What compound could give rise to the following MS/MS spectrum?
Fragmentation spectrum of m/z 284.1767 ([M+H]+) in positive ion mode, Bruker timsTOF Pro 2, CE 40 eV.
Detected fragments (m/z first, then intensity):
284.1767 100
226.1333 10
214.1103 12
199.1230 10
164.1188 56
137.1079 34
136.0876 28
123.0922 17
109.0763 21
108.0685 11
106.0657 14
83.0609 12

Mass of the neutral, [M+H]+ basis: 284.1767 - 1.0073 = 283.1694 Da
14 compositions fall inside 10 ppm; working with C17H21N3O (+3.4 ppm; RDBE 9).
The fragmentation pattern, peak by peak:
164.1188 C9H14N3+, loss of C8H8O
136.0876 C7H10N3+, loss of C10H12O
109.0763 C6H9N2+, loss of C11H13NO
108.0685 C6H8N2+, loss of C11H14NO
106.0657 C7H8N+, loss of C10H14N2O
Parts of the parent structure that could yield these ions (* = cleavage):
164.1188 *C(C)CN(*)c1cc(C)nc(C)n1
109.0763 *c1cc(C)nc(C)n1
108.0685 *c1cc(C)nc(C)n1
Solution: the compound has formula C17H21N3O and SMILES Cc1cc(N2CC(C)OC(c3ccccc3)C2)nc(C)n1.
Stereochemistry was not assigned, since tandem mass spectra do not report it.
